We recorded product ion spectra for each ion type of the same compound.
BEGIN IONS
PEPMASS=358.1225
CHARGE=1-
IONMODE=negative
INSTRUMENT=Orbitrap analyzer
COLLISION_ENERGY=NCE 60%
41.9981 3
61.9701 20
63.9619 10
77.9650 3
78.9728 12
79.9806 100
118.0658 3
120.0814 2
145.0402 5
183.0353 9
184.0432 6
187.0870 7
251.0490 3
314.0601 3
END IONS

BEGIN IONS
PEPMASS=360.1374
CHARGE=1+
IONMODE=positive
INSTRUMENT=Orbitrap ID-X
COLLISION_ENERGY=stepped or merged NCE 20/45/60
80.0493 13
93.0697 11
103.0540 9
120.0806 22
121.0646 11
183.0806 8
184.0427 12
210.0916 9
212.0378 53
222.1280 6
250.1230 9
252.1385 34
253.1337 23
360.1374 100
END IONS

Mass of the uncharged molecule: 359.1298 from 358.1225 as [M-H]-, 359.1301 from 360.1374 as [M+H]+.
Question: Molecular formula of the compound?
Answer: C18H21N3O3S
Question: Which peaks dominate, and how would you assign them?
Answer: from the [M-H]- precursor, 183.0353 C8H9NO2S-; 79.9806 H2NO2S-; 78.9728 HNO2S-; 63.9619 O2S-; 61.9701 NOS-
Question: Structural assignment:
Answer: Cc1cc(S(N)(=O)=O)cc(C(=O)N2CCCC2c2ccncc2)c1C
